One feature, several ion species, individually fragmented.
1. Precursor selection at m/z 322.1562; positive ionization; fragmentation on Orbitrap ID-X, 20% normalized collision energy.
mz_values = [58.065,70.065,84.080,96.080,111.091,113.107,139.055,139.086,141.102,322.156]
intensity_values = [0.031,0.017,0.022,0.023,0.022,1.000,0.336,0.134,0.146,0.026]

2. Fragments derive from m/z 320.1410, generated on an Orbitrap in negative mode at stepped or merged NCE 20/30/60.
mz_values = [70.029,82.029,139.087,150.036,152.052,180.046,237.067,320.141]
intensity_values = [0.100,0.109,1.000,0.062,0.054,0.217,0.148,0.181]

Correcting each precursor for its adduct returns 321.1489 from 322.1562 as [M+H]+, 321.1483 from 320.1410 as [M-H]-.
1. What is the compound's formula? C16H20FN3O3
2. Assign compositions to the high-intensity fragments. from the [M+H]+ precursor, 141.102 C7H13N2O+; 139.086 C7H11N2O+; 139.055 C8H8FO+; 113.107 C6H13N2+; 58.065 C3H8N+
3. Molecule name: 4-cyclopropyl-N-[(3-fluoro-5-methoxyphenyl)methyl]-3-oxopiperazine-1-carboxamide
4. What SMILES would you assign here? COc1cc(F)cc(CNC(=O)N2CCN(C3CC3)C(=O)C2)c1
